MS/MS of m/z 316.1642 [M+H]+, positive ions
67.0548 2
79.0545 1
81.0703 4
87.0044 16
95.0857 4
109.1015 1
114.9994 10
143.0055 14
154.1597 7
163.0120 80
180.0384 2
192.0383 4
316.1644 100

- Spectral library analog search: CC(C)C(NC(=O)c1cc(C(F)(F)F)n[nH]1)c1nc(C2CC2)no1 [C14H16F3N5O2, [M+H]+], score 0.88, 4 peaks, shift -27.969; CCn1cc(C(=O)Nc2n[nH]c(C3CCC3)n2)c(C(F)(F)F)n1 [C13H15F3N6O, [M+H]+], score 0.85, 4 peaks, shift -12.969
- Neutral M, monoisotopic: 315.1558
- Which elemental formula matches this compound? C15H20F3N3O
- Can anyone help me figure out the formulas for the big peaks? 163.0120 C5H2F3N2O+; 154.1597 C10H20N+; 143.0055 C5HF2N2O+
- Any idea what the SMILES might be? O=C(c1cc(C(F)(F)F)n[nH]1)N1CCC2(CCCCC2)CC1
- Which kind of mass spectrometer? Bruker timsTOF Pro 2
- Energy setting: stepped 20/40/60 eV
- CCS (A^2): 172.8
